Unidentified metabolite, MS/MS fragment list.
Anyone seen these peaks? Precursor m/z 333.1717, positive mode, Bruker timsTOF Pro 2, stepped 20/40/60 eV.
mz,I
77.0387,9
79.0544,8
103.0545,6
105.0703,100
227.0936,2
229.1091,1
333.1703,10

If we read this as [M+H]+, the neutral should be 333.1717 - 1.0073 = 332.1644 Da.
Accurate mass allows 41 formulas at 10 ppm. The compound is C20H20N4O (+2.1 ppm, 13 rings plus double bonds).
Working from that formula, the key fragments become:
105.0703 C8H9+, loss of C12H12N4O
103.0545 C8H7+, loss of C12H14N4O
79.0544 C6H7+, loss of C14H14N4O
77.0387 C6H5+, loss of C14H16N4O; phenyl
Bond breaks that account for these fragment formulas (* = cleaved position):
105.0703 *Cc1ccccc1C
103.0545 *Cc1ccccc1C
79.0544 *c1ccccc1*
77.0387 *c1ccccc1*
Hence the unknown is Cc1cnc(C(=O)N(Cc2ccccn2)Cc2ccccc2C)cn1, corresponding to C20H20N4O.
